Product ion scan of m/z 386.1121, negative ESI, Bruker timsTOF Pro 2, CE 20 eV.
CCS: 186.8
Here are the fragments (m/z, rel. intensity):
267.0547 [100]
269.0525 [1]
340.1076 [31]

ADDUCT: [M+HCOO]-
NEUTRAL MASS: 341.1142
CANDIDATE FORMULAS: C15H20ClN3O4 (-1.0 ppm), C8H16F5N5O4 (+4.8 ppm), C21H15N3O2 (-7.4 ppm), C17H16FN5S (+8.4 ppm); 61 CHNOPSFCl formulas within 10 ppm
FORMULA: C15H20ClN3O4
FRAGMENTS: 340.1076 C15H19ClN3O4-, 267.0547 C12H12ClN2O3-
NEUTRAL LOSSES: CH2O2 (formic acid from the adduct) to 340.1076
SMILES: CNC(=O)CC1(O)CCCN(C(=O)c2cnc(OC)c(Cl)c2)C1
